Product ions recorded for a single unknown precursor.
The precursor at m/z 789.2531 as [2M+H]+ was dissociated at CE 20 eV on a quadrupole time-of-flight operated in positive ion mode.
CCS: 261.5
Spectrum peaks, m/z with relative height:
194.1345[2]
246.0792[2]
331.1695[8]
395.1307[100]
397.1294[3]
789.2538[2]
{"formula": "C16H19FN6O3S", "smiles": "CC(C)(C)C(NS(=O)(=O)Cc1ccc(F)cc1)c1nc(-c2nnc[nH]2)no1"}
